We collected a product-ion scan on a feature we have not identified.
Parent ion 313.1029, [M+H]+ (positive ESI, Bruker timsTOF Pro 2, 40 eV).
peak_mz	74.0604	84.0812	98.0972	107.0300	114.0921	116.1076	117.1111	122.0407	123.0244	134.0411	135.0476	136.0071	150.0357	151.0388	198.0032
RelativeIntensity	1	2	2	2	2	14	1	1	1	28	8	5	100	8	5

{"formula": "C14H17FN2O3S", "smiles": "CC1COCCN(S(=O)(=O)c2c[nH]c3cccc(F)c23)C1", "name": "4-fluoro-3-[(6-methyl-1,4-oxazepan-4-yl)sulfonyl]-1H-indole"}
